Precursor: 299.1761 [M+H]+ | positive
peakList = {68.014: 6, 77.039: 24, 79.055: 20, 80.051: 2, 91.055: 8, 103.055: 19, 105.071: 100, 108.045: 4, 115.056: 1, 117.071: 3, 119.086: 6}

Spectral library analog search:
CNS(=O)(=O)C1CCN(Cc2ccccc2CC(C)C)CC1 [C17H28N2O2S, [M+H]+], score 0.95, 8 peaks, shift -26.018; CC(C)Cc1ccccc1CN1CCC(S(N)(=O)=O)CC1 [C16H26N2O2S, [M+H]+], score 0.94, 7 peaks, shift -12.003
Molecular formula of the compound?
C18H22N2O2
Annotation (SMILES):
Cc1cccc(C(C)(C)CNC(=O)c2conc2C2CC2)c1
MS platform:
Bruker timsTOF Pro 2
Which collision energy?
60 eV
Collision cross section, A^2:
170.1
